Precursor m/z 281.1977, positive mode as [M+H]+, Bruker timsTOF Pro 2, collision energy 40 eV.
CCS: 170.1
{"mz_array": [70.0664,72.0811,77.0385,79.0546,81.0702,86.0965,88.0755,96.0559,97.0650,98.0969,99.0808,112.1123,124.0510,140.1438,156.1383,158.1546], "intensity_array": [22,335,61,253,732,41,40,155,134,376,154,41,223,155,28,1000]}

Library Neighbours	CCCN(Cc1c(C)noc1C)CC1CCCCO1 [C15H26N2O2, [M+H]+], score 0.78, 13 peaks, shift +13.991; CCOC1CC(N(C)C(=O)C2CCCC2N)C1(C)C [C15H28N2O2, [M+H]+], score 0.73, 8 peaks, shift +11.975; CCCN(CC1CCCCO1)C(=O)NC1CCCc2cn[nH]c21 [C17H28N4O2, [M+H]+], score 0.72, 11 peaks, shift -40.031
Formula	C14H24N4O2
Precursor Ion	C14H25N4O2+
Smiles	CCCN(CC1CCCCO1)C(=O)Nc1cnn(C)c1
